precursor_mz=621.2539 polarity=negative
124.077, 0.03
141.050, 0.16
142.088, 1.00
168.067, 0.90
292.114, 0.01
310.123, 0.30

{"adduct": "[2M-H]-", "formula": "C14H21N3O3S", "smiles": "CCc1nc(NC(=O)NC2CCC(C(=O)O)CC2)sc1C", "name": "4-{[(4-ethyl-5-methyl-1,3-thiazol-2-yl)carbamoyl]amino}cyclohexane-1-carboxylic acid", "instrument": "Bruker timsTOF Pro 2", "collision_energy": "40 eV", "ccs": "257.4"}
